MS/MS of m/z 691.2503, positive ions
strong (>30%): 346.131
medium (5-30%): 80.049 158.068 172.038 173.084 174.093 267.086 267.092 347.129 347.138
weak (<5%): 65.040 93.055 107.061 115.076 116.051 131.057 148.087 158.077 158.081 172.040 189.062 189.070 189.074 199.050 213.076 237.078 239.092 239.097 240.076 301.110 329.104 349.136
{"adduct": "[2M+H]+", "formula": "C19H15N5O2", "rdbe": "15", "smiles": "O=C(Nc1cnn(Cc2ccncc2)c1)c1cc(O)nc2ccccc12", "instrument": "Bruker timsTOF Pro 2", "collision_energy": "60 eV", "ccs": "254.4"}
